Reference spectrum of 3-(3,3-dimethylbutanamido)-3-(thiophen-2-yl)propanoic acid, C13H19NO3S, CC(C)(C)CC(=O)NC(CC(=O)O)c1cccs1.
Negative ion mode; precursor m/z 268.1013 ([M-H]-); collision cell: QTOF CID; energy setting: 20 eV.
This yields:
114.093  100 "C6H12NO-"
126.038  2 "C6H8NS-"
170.028  40 "C7H8NO2S-"
190.125  3
224.112  7 "C12H18NOS-"
268.102  82 "C13H18NO3S-"
Collision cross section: 166.8
